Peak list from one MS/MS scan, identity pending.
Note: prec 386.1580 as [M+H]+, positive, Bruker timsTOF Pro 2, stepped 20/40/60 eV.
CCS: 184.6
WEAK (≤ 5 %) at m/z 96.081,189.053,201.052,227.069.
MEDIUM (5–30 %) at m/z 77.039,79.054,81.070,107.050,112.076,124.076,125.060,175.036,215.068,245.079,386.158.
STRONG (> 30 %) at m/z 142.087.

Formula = C19H22F3NO4
Smiles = O=C(NC1(c2cccc(OC(F)(F)F)c2)CCOCC1)C1CC12CCOC2
